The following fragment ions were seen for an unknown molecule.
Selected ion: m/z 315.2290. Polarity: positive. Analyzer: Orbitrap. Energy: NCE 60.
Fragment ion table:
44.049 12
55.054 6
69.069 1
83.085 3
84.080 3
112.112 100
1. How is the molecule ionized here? [M+H]+
2. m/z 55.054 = C4H7+
3. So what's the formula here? C17H26N6
4. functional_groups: tertiary amine, piperidine, pyrrolidine, pyrimidine
5. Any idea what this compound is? 2-METHYL-1-{[5-METHYL-7-(PYRROLIDIN-1-YL)-[1,2,4]TRIAZOLO[1,5-A]PYRIMIDIN-2-YL]METHYL}PIPERIDINE
6. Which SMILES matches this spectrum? Cc1cc(N2CCCC2)n2nc(CN3CCCCC3C)nc2n1
